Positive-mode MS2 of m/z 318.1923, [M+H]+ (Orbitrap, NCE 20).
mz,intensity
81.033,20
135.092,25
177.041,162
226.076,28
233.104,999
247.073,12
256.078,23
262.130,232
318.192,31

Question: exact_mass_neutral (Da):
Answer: 317.1852
Question: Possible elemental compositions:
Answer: C16H23N5O2 (-0.5 ppm), C11H26F3N5S (-3.4 ppm), C11H23F4N5O (+3.6 ppm); 9 CHNOPSFCl formulas within 5 ppm
Question: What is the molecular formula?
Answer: C16H23N5O2
Question: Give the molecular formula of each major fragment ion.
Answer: 262.130 C12H16N5O2+, 233.104 C11H13N4O2+, 177.041 C7H5N4O2+
Question: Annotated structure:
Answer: CC(C)(C)n1ncc2c(=O)n(CC(=O)NC3CCCC3)cnc21
